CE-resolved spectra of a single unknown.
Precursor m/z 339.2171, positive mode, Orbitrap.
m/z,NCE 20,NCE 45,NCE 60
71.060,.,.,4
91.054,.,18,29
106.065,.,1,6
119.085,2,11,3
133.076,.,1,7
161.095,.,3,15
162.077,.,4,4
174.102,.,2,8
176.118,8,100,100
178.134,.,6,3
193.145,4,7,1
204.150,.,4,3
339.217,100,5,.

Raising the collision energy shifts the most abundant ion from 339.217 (C20H27N4O+) to 176.118 (C10H14N3+).
Adduct	[M+H]+
Fragments	176.118 C10H14N3+, 161.095 C9H11N3+, 119.085 C9H11+, 91.054 C7H7+
Formula	C20H26N4O
Smiles	C1CC(NC(=O)C(CC)c2ccccc2)Cc2cnc(N(C)C)nc21
